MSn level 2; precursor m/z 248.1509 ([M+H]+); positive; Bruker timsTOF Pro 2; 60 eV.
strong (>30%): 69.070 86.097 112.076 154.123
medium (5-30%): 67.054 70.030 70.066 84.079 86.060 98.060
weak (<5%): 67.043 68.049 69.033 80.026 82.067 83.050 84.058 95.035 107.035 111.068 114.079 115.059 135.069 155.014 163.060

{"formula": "C12H17N5O", "rdbe": "7", "smiles": "N#Cc1ncn(CCCC(=O)N2CCCCC2)n1"}
